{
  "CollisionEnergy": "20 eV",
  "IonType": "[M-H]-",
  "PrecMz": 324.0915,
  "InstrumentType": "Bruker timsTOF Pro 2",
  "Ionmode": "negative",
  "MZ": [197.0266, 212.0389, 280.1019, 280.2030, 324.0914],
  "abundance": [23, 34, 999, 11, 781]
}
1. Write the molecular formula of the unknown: C15H19NO5S
2. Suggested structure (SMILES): CC1(C(=O)O)CCN(S(=O)(=O)c2ccc3c(c2)CCCO3)C1
3. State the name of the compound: 1-(3,4-dihydro-2H-1-benzopyran-6-sulfonyl)-3-methylpyrrolidine-3-carboxylic acid
